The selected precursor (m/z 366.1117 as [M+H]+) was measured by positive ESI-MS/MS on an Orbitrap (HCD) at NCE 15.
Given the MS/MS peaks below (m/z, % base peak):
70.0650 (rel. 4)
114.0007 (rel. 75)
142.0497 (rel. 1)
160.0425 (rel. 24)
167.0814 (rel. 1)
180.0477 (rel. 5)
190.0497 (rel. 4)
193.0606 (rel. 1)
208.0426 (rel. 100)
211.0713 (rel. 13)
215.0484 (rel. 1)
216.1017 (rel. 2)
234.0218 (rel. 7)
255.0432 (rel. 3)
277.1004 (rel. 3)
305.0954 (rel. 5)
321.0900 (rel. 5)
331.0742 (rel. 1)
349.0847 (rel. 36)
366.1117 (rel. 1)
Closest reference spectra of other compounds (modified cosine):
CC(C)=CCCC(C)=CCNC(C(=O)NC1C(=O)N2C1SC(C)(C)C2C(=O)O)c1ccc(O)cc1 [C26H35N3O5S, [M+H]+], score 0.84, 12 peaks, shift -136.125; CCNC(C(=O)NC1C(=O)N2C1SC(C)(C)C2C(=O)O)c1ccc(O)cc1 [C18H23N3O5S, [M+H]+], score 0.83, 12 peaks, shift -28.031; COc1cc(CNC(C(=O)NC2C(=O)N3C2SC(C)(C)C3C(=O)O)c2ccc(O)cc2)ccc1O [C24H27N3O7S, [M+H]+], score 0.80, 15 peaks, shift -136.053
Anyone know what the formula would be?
C16H19N3O5S
Ion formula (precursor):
C16H20N3O5S+
Neutral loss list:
H3N (ammonia) to 349.0847
Anyone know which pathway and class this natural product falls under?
Amino acids and Peptides / β-lactams / Penicillins
SMILES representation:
CC1(C)SC2C(NC(=O)C(N)c3ccc(O)cc3)C(=O)N2C1C(=O)O
What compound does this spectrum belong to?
amoxicillin
It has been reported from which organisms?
Podophyllum peltatum, Arundo donax
